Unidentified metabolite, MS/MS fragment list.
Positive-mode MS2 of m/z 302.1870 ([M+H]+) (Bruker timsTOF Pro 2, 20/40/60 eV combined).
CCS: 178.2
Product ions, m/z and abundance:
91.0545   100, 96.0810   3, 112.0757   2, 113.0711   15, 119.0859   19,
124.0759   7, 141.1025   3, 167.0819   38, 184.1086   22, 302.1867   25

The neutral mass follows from [M+H]+ as 302.1870 - 1.0073 = 301.1797 Da.
Mass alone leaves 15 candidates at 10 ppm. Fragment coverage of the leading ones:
C14H24FN3O3 -1.5 ppm, 100%
C17H23N3O2 +2.3 ppm, 100%
C10H20FN9O +7.4 ppm, 71%
C14H27N3O2S -8.9 ppm, 100%
Result: C17H23N3O2 (+2.3 ppm, RDBE 8). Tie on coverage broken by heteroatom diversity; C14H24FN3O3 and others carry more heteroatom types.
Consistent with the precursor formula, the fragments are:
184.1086 C8H14N3O2+, loss of C9H10
167.0819 C8H11N2O2+, loss of C9H13N
141.1025 C7H13N2O+, loss of C10H11NO
124.0759 C7H10NO+, loss of C10H14N2O
119.0859 C9H11+, loss of C8H13N3O2
113.0711 C5H9N2O+, loss of C12H15NO
91.0545 C7H7+, loss of C10H17N3O2; benzyl/tropylium
Everything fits CCC(NC(=O)N1CCC2(CNC(=O)C2)C1)c1ccccc1, a C17H23N3O2 molecule.
